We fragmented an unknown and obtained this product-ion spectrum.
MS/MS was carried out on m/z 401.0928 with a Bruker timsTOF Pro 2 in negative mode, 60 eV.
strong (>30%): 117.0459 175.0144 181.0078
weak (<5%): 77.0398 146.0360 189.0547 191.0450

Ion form [M-H]-; neutral M computed as 401.0928 + 1.0073 = 402.1001.
Taking C18H18N4O5S from the 207 candidates at 10 ppm (+0.7 ppm error, RDBE 12).
The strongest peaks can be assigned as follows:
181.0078 C7H5N2O2S-, loss of C11H12N2O3
117.0459 C7H5N2-, loss of C11H12N2O5S
The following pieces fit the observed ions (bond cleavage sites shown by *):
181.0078 *N1C=Nc2ccccc2S1(=O)=O
Thus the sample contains 2-(1,1-dioxo-2H-1lambda6,2,4-benzothiadiazin-2-yl)-N-(5-acetamido-2-methoxyphenyl)acetamide (C18H18N4O5S), drawn as COc1ccc(NC(C)=O)cc1NC(=O)CN1C=Nc2ccccc2S1(=O)=O.
